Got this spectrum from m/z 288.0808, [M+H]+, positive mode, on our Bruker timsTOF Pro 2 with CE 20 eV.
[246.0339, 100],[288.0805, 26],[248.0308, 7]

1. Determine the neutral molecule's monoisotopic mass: 287.0728
2. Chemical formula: C14H13N3O2S
3. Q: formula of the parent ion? C14H14N3O2S+
4. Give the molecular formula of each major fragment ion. 246.0339 C11H8N3O2S+
5. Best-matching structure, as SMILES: CC(C)n1ncc2c(C(=O)O)cc(-c3cccs3)nc21
6. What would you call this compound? 1-(propan-2-yl)-6-(thiophen-2-yl)-1H-pyrazolo[3,4-b]pyridine-4-carboxylic acid
